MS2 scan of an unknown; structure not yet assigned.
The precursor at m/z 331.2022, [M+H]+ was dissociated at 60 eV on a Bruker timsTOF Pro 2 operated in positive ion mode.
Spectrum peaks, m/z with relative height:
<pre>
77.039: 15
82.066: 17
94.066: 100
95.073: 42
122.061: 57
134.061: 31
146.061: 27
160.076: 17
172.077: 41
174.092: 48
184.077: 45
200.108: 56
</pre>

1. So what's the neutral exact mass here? 330.1943
2. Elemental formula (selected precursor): C19H27N2O3+
3. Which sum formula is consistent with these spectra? C19H26N2O3
4. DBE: 8
5. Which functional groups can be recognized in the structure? amide, alcohol, benzene ring, piperidine
6. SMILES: Cc1cccc2nc(C3CCN(C(=O)CC(O)C(C)C)CC3)oc12
7. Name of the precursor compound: 3-hydroxy-4-methyl-1-[4-(7-methyl-1,3-benzoxazol-2-yl)piperidin-1-yl]pentan-1-one
